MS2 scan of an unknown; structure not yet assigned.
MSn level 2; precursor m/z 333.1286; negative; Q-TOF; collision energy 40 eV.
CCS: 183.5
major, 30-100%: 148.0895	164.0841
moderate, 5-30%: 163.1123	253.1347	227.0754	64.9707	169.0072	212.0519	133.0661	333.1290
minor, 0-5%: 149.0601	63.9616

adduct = [M-H]-
formula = C17H22N2O3S
name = 4-methoxy-2-methyl-5-(propan-2-yl)-N-[(pyridin-4-yl)methyl]benzene-1-sulfonamide
smiles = COc1cc(C)c(S(=O)(=O)NCc2ccncc2)cc1C(C)C
